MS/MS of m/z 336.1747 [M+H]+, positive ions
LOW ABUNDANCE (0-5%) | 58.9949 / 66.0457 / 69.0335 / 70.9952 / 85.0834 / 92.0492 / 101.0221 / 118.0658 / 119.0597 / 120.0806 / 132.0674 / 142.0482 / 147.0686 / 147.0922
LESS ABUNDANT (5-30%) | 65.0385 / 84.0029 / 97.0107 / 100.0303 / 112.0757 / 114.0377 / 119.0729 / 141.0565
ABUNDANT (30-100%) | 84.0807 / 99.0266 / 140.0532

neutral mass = 335.1667
formula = C17H25N3O2S
fragments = 140.0532 C7H10NS+, 84.0807 C5H10N+, 65.0385 C5H5+
groups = amide, piperidine, thiazole
smiles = Cc1nc(C)c(C(C)NC(=O)C2CCCN(C(=O)C3CC3)C2)s1
instrument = Bruker timsTOF Pro 2
collision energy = 60 eV
ccs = 172.5
